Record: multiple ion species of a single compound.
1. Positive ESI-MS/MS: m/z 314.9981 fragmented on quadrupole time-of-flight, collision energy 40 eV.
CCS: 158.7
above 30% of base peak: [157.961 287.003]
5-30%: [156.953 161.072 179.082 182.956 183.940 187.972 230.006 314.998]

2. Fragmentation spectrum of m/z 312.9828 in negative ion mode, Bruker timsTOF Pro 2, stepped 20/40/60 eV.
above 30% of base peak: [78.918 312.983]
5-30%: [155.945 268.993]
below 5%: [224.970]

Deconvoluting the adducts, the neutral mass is 313.9908 from 314.9981 as [M+H]+, 313.9901 from 312.9828 as [M-H]-.
Q: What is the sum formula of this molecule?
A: C11H11BrN2O4
Q: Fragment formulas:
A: from the [M-H]- precursor, 268.993 C10H10BrN2O2-; 155.945 C5H3BrN-; 78.918 Br-
Q: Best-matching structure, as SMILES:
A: O=C(O)C1CN(C(=O)c2ccncc2Br)CCO1
